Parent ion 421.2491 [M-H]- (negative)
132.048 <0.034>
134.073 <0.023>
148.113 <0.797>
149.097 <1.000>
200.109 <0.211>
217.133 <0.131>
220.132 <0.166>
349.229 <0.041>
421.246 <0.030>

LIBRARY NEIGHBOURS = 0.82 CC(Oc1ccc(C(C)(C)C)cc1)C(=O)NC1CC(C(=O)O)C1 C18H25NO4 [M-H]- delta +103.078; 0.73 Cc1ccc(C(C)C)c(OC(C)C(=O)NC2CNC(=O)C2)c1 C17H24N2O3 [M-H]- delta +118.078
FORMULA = C26H34N2O3
FRAGMENTS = 200.109 C13H14NO-; 149.097 C10H13O-; 148.113 C10H14N-
RDBE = 11
GROUPS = amide; benzene ring; piperidine
SMILES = C1(C(=O)NCc2ccccc2)CCN(C(=O)C(C)Oc2cccc(C(C)(C)C)c2)CC1
INSTRUMENT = Bruker timsTOF Pro 2
COLLISION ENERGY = 40 eV
CCS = 213.2
